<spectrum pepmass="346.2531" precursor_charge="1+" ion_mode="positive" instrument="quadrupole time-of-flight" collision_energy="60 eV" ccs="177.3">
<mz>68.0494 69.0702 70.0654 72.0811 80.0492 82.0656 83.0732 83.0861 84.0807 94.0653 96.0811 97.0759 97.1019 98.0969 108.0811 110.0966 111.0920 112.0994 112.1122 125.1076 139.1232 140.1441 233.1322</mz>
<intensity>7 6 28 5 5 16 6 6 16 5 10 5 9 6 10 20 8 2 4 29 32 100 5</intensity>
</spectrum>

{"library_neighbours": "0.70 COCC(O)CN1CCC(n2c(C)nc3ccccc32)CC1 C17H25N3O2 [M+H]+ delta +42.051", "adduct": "[M+H]+", "formula": "C17H35N3O2S", "fragments": "140.1441 C9H18N+, 139.1232 C8H15N2+, 125.1076 C7H13N2+", "diagnostic_ions": "84.0807 = tetrahydropyridinium (piperidine type)", "smiles": "CCS(=O)(=O)N(C)C1CCN(CCN2CC(C)CC(C)C2)CC1"}
